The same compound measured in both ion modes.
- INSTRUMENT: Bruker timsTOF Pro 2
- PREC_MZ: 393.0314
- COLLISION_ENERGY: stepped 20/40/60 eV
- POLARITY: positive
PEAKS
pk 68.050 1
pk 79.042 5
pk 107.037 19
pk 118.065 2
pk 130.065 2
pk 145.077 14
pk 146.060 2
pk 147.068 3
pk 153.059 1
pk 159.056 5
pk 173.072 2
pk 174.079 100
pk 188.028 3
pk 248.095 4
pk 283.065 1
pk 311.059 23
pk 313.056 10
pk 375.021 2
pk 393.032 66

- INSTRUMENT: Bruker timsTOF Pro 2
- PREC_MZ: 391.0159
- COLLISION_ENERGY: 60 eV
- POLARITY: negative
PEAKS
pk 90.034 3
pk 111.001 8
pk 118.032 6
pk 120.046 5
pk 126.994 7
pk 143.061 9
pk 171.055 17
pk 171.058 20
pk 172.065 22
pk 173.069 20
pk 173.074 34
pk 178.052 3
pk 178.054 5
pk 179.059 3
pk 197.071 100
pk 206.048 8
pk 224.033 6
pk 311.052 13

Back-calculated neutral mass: 392.0241 from 393.0314 as [M+H]+; 392.0232 from 391.0159 as [M-H]-.
{"formula": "C17H13ClN2O5S", "fragments": "from the [M+H]+ precursor, 174.079 C10H10N2O+; 145.077 C9H9N2+", "smiles": "O=C(O)c1ccc(S(=O)(=O)Nc2ccc3oc(C4CC4)nc3c2)cc1Cl"}
